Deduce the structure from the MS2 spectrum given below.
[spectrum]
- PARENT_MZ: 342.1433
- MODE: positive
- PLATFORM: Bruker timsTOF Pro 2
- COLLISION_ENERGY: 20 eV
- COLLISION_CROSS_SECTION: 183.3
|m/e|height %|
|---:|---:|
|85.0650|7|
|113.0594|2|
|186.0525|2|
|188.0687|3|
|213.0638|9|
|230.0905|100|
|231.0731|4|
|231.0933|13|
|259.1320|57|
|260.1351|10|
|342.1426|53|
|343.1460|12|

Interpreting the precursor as [M+H]+ gives M = 342.1433 - 1.0073, i.e. 341.1360 Da.
Taking C16H18F3N3O2 from the 57 candidates at 10 ppm (+2.7 ppm error, RDBE 8).
Can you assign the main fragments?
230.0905 C10H11F3N3+, loss of C6H8O2
85.0650 C5H9O+, loss of C11H10F3N3O
Substructure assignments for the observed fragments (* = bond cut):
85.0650 *C1CCOCC1
Verdict: FC(F)(F)Cc1ccc(NCc2noc(C3CCOCC3)n2)cc1 (formula C16H18F3N3O2).
